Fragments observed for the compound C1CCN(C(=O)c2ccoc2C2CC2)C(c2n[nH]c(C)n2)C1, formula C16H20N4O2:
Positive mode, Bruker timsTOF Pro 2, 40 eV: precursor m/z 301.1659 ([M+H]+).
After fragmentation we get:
77.038 269
79.054 343
107.049 999
135.044 328
150.103 27
193.109 24
